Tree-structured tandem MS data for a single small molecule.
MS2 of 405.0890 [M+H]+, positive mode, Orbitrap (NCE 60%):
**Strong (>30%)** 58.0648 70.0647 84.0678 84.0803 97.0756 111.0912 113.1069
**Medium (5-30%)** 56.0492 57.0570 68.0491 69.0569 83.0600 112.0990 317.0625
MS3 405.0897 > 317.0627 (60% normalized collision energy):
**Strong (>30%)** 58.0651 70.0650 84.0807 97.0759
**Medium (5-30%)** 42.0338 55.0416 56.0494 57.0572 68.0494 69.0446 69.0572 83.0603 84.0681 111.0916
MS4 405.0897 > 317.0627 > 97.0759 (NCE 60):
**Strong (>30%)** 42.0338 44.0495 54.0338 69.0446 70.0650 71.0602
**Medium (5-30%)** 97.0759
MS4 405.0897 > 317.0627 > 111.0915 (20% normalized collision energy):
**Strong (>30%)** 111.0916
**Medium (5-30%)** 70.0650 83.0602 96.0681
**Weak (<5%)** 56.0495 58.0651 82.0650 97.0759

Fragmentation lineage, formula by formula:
C14H21N4O6S2+ -(C2H4N2O2)-> C12H17N2O4S2+ -(C7H8O4S2)-> C5H9N2+
C14H21N4O6S2+ -(C2H4N2O2)-> C12H17N2O4S2+ -(C6H6O4S2)-> C6H11N2+
formula: C14H20N4O6S2
smiles: COC(=O)c1csc(S(=O)(=O)N2CCN(C(C)C(=O)NC(N)=O)CC2)c1
